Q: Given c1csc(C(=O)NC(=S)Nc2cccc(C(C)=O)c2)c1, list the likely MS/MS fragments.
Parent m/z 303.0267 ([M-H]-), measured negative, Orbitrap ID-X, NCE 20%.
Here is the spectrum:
| m/z | rel. int. | ion |
|---|---|---|
| 41.9980 | 24 | CNO- |
| 57.9752 | 4 | CNS- |
| 126.0012 | 100 | C5H4NOS- |
| 159.0557 | 2 |  |
| 176.0168 | 15 | C9H6NOS- |
| 244.0429 | 6 |  |
